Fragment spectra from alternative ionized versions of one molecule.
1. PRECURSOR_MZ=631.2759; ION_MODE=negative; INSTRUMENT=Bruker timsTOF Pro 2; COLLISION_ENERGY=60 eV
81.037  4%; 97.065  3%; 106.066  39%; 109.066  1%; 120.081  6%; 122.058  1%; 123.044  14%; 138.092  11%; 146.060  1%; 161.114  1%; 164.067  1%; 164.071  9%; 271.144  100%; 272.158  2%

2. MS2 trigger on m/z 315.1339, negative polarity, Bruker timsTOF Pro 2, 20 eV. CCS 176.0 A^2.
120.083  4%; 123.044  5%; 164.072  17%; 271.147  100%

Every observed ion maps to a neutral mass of 316.1416 from 631.2759 as [2M-H]-, 316.1412 from 315.1339 as [M-H]-.
- Based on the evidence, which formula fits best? C17H20N2O4
- Assign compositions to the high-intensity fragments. from the [2M-H]- precursor, 271.144 C16H19N2O2-; 164.071 C9H10NO2-; 138.092 C8H12NO-; 120.081 C8H10N-; 106.066 C7H8N-
- Output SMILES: Cc1noc(C)c1C(C)CC(=O)Nc1ccccc1CC(=O)O
